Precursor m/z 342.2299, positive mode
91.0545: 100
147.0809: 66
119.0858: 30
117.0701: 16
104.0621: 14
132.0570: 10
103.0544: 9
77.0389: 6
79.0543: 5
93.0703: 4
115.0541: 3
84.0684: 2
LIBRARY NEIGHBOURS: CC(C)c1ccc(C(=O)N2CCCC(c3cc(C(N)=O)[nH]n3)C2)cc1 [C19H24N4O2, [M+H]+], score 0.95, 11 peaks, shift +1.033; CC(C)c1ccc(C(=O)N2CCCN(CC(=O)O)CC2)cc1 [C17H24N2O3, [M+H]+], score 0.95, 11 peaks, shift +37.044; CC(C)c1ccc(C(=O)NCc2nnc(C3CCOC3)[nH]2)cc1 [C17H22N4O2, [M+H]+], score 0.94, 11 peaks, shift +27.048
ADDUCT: [M+H]+
CANDIDATE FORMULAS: C11H29ClFN9 (+2.3 ppm), C19H27N5O (+3.1 ppm), C13H29F2N5O3 (-3.6 ppm), C15H33ClFN3O2 (-5.6 ppm), C16H31N5OS (-6.8 ppm); 16 CHNOPSFCl formulas within 10 ppm
FORMULA: C19H27N5O
SMILES: CCc1nc(CN2CCN(C(=O)c3ccc(C(C)C)cc3)CC2)n[nH]1
INSTRUMENT: Bruker timsTOF Pro 2
COLLISION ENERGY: 60 eV
CCS: 195.9
